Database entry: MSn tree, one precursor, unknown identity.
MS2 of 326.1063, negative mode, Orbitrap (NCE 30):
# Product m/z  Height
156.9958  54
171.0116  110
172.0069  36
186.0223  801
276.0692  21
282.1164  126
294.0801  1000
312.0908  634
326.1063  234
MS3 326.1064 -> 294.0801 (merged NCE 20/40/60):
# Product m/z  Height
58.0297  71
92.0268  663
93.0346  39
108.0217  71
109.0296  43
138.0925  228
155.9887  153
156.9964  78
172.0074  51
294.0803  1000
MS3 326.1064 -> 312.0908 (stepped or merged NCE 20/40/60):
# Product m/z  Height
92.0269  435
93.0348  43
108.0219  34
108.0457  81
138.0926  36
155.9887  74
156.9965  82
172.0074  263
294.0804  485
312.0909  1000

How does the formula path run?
C15H20NO5S- -(CH4O)-> C14H16NO4S-
C15H20NO5S- -(CH2)-> C14H18NO5S-
Fragmented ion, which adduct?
[M-H]-
Neutral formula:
C15H21NO5S
Enter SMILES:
COc1cccc(S(=O)(=O)N2CCC(CCC(=O)O)CC2)c1
